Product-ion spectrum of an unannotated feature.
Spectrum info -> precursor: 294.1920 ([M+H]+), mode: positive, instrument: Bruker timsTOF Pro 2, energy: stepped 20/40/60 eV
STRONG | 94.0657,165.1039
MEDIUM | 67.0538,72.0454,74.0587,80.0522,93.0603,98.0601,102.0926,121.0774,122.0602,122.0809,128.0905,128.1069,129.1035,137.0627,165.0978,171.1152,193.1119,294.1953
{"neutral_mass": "293.1852", "formula": "C14H23N5O2", "smiles": "O=C(NCCN1CCCOCC1)C1CCc2[nH]nnc2C1"}
